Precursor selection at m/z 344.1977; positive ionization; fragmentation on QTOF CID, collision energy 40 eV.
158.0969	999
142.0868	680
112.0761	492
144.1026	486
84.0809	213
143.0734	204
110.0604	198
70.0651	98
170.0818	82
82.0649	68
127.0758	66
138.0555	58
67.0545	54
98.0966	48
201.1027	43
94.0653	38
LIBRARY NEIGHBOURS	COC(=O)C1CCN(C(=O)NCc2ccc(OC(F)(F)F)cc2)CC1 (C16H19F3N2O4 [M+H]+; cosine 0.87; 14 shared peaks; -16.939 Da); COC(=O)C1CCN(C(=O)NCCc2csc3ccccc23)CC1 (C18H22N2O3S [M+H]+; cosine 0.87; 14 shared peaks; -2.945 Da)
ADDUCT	[M+H]+
NEUTRAL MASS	343.1896
CANDIDATE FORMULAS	C12H25N9OS (+0.4 ppm), C16H26FN3O4 (-0.9 ppm), C17H30NO4P (-2.4 ppm), C19H25N3O3 (+2.4 ppm); 39 CHNOPSFCl formulas within 10 ppm
FORMULA	C19H25N3O3
FRAGMENTS	158.0969 C11H12N+; 144.1026 C7H14NO2+; 142.0868 C7H12NO2+; 112.0761 C6H10NO+; 84.0809 C5H10N+
DIAGNOSTIC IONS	84.0809 = tetrahydropyridinium (piperidine type)
SMILES	COC(=O)C1CCN(C(=O)NCCc2c[nH]c3c(C)cccc23)CC1
